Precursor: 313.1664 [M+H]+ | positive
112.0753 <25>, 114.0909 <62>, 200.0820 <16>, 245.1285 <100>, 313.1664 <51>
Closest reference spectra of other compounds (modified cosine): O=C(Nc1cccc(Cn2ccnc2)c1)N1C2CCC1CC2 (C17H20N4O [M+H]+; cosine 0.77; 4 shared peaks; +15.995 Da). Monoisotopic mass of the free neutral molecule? 312.1586. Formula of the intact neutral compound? C17H20N4O2. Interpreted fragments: 245.1285 C14H17N2O2+; 200.0820 C11H10N3O+; 114.0909 C6H12NO+; 112.0753 C6H10NO+. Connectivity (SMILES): O=C(Nc1cccc(Cn2cccn2)c1)N1C2CCC1COC2. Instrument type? Orbitrap ID-X. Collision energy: NCE 20.
